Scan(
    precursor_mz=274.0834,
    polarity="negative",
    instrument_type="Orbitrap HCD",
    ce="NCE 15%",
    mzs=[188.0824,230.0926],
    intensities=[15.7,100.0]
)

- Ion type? [M-H]-
- Theoretical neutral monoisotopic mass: 275.0906
- Formulas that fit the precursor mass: C13H13N3O4 (+0.3 ppm), C10H17ClF3NO2 (+2.5 ppm), C9H17F3NO3P (+3.1 ppm); 13 CHNOPSFCl formulas within 5 ppm
- Provide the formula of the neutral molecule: C13H13N3O4
- What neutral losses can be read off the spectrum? CO2 (carbon dioxide) to 230.0926
- Which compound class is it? Benzodiazines
- SMILES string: c1(=O)nc(C(C)NC(=O)CC(=O)O)[nH]c2ccccc12
